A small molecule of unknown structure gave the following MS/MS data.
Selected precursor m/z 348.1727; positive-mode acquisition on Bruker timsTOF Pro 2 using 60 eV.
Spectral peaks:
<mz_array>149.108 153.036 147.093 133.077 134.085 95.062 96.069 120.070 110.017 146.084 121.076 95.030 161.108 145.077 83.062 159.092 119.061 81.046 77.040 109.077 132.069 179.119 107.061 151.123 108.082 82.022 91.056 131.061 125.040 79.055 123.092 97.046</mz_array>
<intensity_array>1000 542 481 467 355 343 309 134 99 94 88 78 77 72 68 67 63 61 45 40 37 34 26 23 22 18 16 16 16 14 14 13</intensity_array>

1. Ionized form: [M+H]+
2. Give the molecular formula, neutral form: C18H22FN3O3
3. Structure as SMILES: COc1ccc(C(=O)NC(c2nccn2C)C2CCOCC2)c(F)c1
